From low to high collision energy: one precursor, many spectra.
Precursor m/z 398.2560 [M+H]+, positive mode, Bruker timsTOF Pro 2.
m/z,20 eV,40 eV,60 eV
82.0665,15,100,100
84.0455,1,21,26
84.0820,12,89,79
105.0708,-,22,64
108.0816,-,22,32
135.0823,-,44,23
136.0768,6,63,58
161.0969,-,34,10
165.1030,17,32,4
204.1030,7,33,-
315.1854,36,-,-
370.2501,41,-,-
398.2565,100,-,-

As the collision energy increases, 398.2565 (C22H32N5O2+) gives way to 82.0665 (C5H8N+) as the dominant ion.
FRAGMENTS: 204.1030 C12H14NO2+; 161.0969 C11H13O+; 135.0823 C9H11O+; 105.0708 C8H9+; 84.0820 C5H10N+; 84.0455 C4H6NO+; 82.0665 C5H8N+
FORMULA: C22H31N5O2
SMILES: Cc1ccc(C)c(OC2CCN(C(=O)c3nnn(C4CCNCC4)c3C)CC2)c1
